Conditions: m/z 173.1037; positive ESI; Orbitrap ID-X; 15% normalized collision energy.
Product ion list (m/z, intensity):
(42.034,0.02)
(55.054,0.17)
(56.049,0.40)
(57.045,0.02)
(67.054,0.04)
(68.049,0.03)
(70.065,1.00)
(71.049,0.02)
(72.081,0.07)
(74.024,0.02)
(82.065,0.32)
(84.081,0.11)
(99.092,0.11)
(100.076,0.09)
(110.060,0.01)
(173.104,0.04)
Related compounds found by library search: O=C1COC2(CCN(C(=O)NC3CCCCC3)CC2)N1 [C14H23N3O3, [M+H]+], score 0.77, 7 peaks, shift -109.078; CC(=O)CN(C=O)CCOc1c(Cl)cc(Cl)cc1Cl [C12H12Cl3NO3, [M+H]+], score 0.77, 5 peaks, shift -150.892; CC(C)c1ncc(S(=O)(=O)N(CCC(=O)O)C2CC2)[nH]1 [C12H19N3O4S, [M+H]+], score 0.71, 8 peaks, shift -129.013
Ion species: [M+H]+
From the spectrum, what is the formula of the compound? C6H12N4O2
Structural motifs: carboxylic acid; primary amine
Identify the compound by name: azidonorleucine
Output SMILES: [N-]=[N+]=NCCCCC(N)C(=O)O
